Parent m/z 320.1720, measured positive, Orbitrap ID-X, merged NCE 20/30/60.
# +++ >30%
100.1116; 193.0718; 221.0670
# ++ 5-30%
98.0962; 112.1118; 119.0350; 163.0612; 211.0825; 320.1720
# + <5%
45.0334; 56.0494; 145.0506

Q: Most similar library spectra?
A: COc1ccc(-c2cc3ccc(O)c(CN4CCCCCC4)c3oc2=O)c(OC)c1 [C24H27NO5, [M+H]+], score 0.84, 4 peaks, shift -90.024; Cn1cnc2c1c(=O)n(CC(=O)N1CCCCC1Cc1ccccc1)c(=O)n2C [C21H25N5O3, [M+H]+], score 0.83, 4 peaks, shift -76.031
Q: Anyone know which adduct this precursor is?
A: [M+H]+
Q: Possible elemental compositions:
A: C15H21N5O3 (+0.9 ppm), C10H24F3N5OS (-2.0 ppm), C12H25ClF3N3O (+2.8 ppm), C11H25F3N3O2P (+3.4 ppm); 12 CHNOPSFCl formulas within 5 ppm
Q: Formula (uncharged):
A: C15H21N5O3
Q: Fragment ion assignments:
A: 221.0670 C9H9N4O3+, 193.0718 C8H9N4O2+, 163.0612 C7H7N4O+, 119.0350 C5H3N4+, 112.1118 C7H14N+, 100.1116 C6H14N+, 98.0962 C6H12N+, 56.0494 C3H6N+
Q: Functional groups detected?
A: amide, alcohol, piperidine, pyrazole, pyrimidine
Q: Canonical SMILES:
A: CC1CCN(C(=O)Cn2cnc3c(cnn3CCO)c2=O)CC1
